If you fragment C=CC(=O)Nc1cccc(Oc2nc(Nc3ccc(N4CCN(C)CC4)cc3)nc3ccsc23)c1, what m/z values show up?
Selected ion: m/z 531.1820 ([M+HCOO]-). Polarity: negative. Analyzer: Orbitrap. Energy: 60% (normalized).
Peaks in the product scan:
<mz_array>108.045 120.045 123.002 162.055 215.129 340.123</mz_array>
<intensity_array>293 999 30 685 35 93</intensity_array>
<ann>"C6H6NO-" "C7H6NO-" "C5H3N2S-" "" "" "C17H18N5OS-"</ann>
